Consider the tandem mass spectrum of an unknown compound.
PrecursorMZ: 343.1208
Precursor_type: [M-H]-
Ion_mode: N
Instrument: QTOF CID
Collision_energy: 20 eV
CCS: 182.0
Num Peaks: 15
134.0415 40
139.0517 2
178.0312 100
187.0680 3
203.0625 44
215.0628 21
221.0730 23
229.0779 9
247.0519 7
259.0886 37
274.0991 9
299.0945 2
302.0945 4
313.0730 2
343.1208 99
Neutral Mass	344.1285
Fragments	259.0886 C14H12FN2O2-; 203.0625 C11H8FN2O-; 134.0415 C8H5FN-
Formula	C17H17FN4O3
Smiles	Cc1noc(C2C(C)OCCN2C(=O)c2cc3c(F)cccc3[nH]2)n1
Name	4-fluoro-2-[(2R,3S)-2-methyl-3-(3-methyl-1,2,4-oxadiazol-5-yl)morpholine-4-carbonyl]-1H-indole
